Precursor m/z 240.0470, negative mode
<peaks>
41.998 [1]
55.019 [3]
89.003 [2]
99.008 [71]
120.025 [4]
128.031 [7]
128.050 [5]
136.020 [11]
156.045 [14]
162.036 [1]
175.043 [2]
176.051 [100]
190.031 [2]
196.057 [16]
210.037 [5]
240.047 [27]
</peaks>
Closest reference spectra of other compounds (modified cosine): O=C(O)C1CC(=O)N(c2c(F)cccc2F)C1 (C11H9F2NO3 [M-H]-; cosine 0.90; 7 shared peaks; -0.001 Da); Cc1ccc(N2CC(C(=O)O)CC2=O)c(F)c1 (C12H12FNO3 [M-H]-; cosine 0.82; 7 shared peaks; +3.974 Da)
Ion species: [M-H]-
Mass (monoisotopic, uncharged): 241.0550
Candidate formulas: C5H10F2N5O2P (+1.1 ppm), C8H16ClNO3S (+1.4 ppm), C14H8FNO2 (+1.5 ppm), C11H9F2NO3 (-3.2 ppm); 10 CHNOPSFCl formulas within 5 ppm
Which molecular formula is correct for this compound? C11H9F2NO3
Key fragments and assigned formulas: 210.037 C10H6F2NO2-; 196.057 C10H8F2NO-; 176.051 C10H7FNO-; 156.045 C10H6NO-; 136.020 C7H3FNO-; 128.031 C6H4F2N-; 120.025 C7H3FN-; 99.008 C4H3O3-
Sum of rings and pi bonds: 7
Can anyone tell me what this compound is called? 1-(2,4-difluorophenyl)-5-oxopyrrolidine-3-carboxylic acid
Structure, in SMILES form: O=C(O)C1CC(=O)N(c2ccc(F)cc2F)C1
Instrument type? Orbitrap ID-X
CE: stepped or merged NCE 20/30/60
